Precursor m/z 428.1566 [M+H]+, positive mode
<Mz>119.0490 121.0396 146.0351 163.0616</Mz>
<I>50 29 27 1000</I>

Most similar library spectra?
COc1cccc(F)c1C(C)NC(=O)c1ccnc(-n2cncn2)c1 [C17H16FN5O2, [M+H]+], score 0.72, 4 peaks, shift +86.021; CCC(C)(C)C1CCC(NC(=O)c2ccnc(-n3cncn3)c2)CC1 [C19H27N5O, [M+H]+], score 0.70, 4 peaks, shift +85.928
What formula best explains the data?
C20H21N5O6
Precursor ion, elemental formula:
C20H22N5O6+
Structural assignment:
Nc1nc(=O)c2c(CCc3ccc(C(=O)NC(CCC(=O)O)C(=O)O)cc3)c[nH]c2[nH]1
Instrument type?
Orbitrap ID-X
Which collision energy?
NCE 60%
